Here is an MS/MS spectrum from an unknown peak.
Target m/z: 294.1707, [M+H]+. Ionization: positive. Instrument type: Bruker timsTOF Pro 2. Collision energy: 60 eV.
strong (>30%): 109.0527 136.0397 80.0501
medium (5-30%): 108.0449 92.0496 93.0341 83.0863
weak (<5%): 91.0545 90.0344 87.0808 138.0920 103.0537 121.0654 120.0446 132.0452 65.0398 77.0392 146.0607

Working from [M+H]+: M = 294.1707 - 1.0073 = 293.1634 Da.
There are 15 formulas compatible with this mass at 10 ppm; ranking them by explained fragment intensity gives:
C16H23NO4 +2.4 ppm, 97%
C14H20FN5O -6.0 ppm, 73%
C9H23N7O2S +0.1 ppm, 46%
C10H24N5O3P +6.0 ppm, 46%
C9H20FN7O3 +7.7 ppm, 46%
Most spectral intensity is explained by C16H23NO4; it sits at +2.4 ppm with RDBE 6.
Annotated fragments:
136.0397 C7H6NO2+, loss of C9H18O2
109.0527 C6H7NO+, loss of C10H17O3
108.0449 C6H6NO+, loss of C10H18O3
93.0341 C6H5O+, loss of C10H19NO3
92.0496 C6H6N+, loss of C10H18O4
83.0863 C6H11+, loss of C10H13NO4
80.0501 C5H6N+, loss of C11H18O4
Parts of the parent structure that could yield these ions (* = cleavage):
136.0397 *Oc1ccccc1NC(*)=O
109.0527 *Nc1ccccc1O*
108.0449 *Nc1ccccc1O*
93.0341 *Oc1ccccc1*
Identity: 2-{[(2-ethoxyphenyl)carbamoyl]methyl}-2,3-dimethylbutanoic acid, C16H23NO4, structure CCOc1ccccc1NC(=O)CC(C)(C(=O)O)C(C)C.
